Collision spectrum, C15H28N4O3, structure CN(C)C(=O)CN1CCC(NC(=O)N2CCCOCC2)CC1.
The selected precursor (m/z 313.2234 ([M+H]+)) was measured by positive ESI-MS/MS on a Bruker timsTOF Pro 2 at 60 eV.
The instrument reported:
{"mz": [70.0298,70.0665,84.0454,96.0450,96.0813,97.0769,100.0400,102.0923,128.0713,139.0873,197.1294],
 "ab": [14,3,8,10,13,3,4,3,13,100,5]}
